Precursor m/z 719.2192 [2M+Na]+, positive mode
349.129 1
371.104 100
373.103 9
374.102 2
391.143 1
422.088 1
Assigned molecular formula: C17H20N2O4S. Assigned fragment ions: 371.104 C17H20N2NaO4S+. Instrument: Bruker timsTOF Pro 2. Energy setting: 40 eV. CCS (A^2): 256.0.
